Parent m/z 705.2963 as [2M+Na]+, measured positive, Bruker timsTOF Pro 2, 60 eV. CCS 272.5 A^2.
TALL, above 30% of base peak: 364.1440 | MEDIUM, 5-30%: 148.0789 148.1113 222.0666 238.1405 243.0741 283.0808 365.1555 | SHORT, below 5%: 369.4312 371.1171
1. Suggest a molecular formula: C19H20FN3O2
2. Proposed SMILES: NC(=O)c1ccc(C(=O)N2CCC(Cc3cccc(F)c3)CC2)nc1
